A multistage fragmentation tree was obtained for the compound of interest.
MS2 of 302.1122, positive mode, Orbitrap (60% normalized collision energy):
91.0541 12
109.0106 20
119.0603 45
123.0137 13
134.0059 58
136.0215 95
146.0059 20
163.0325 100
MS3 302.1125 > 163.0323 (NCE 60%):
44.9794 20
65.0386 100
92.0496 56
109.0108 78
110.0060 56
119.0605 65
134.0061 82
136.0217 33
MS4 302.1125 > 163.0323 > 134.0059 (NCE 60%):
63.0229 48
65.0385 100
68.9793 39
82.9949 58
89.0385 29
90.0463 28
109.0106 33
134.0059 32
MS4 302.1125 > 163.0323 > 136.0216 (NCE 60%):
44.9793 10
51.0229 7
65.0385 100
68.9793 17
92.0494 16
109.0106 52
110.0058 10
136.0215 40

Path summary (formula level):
C16H17FN3S+ -(C8H10FN)-> C8H7N2S+ -(CH3N)-> C7H4NS+
C16H17FN3S+ -(C8H10FN)-> C8H7N2S+ -(CHN)-> C7H6NS+
Give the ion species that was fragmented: [M+H]+. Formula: C16H16FN3S. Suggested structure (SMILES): Fc1ccc(CCNCc2cn[nH]c2-c2cccs2)cc1.
